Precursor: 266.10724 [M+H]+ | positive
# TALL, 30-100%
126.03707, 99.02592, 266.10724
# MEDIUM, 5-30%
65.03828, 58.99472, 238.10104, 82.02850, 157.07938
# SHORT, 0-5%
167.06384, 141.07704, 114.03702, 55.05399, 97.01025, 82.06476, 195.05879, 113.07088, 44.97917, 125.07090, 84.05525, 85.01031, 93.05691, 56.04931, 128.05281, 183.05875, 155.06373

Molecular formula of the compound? C11H15N5OS
Q: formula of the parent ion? C11H16N5OS+
Major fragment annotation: 167.06384 C8H11N2S+, 157.07938 C7H13N2S+, 141.07704 C5H9N4O+, 126.03707 C6H8NS+, 114.03702 C5H8NS+
SMILES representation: n1cc(CC)sc1CN(C)C(=O)c1cnnn1C
Instrument: Orbitrap ID-X
Energy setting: merged NCE 15/20/30/60
